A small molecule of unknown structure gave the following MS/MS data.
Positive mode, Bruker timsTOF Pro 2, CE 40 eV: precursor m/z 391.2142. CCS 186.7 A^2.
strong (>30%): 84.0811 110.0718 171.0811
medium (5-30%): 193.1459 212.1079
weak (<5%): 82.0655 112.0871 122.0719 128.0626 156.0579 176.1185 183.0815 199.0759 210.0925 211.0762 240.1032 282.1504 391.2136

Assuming [M+H]+, what neutral mass results? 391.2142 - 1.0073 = 390.2069 Da.
Of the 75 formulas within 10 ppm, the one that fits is C23H26N4O2 (+3.5 ppm, RDBE 13).
How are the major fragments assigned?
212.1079 C14H14NO+, loss of C9H13N3O
193.1459 C10H17N4+, loss of C13H10O2
171.0811 C12H11O+, loss of C11H16N4O
110.0718 C5H8N3+, loss of C18H19NO2
84.0811 C5H10N+, loss of C18H17N3O2; tetrahydropyridinium (piperidine type)
For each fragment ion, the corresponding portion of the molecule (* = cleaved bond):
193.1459 *N1CCC(N(C)c2cccnn2)CC1
171.0811 *Cc1cccc2ccc(OC)cc12
110.0718 *N(C)c1cccnn1
84.0811 *C1CCN(*)CC1
Compound: 2-(7-methoxynaphthalen-1-yl)-1-{4-[methyl(pyridazin-3-yl)amino]piperidin-1-yl}ethan-1-one. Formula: C23H26N4O2. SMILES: COc1ccc2cccc(CC(=O)N3CCC(N(C)c4cccnn4)CC3)c2c1.
